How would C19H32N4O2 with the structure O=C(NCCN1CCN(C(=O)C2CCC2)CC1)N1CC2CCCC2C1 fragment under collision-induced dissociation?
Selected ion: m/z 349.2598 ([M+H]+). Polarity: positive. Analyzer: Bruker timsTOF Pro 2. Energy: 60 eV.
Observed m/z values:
above 30% of base peak: 95.086 181.134 | 5-30%: 93.070 99.056 112.113 113.072 156.114 | below 5%: 81.070 87.056 138.092
Collision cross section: 196.1
